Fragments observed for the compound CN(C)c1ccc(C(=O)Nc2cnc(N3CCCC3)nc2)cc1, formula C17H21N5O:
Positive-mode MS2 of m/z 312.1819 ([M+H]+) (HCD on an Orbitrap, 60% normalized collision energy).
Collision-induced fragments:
strong (>30%): 148.0754 [C9H10NO+]
medium (5-30%): 191.0926 [C9H11N4O+] 149.0455 [C6H5N4O+] 120.0804 [C8H10N+]
weak (<5%): 138.1023 312.1828 [C17H22N5O+] 134.0597 [C8H8NO+] 150.0771 91.0538 [C7H7+]
